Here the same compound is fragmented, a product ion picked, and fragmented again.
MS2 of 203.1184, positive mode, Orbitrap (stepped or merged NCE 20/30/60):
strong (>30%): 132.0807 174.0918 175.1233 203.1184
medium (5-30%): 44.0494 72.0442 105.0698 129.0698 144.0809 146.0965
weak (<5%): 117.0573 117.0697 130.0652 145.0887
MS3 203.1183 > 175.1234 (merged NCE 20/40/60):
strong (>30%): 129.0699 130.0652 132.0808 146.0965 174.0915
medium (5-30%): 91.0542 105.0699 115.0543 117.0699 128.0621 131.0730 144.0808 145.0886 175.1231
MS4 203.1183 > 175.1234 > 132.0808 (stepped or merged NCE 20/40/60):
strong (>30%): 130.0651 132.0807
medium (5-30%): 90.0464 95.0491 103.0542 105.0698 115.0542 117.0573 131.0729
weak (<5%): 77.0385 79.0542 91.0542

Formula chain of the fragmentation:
C12H15N2O+ -(CO)-> C11H15N2+ -(C2H5N)-> C9H10N+
Question: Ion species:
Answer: [M+H]+
Question: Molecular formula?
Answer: C12H14N2O
Question: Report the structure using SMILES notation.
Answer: O=C1CNCC2c3ccccc3CCN12
Question: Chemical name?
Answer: L-Praziquanamine
